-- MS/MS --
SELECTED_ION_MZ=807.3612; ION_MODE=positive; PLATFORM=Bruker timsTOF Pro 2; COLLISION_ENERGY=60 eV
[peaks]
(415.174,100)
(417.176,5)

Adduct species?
[2M+Na]+
What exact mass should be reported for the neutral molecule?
392.1848
Formula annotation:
C22H24N4O3
Output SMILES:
O=C(c1ccc2ccccc2n1)N1CCCCC1c1nnc(C2CCOCC2)o1
